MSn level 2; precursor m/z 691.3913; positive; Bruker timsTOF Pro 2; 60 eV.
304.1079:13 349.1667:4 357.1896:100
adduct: [2M+Na]+
neutral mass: 334.2005
formula: C17H26N4O3
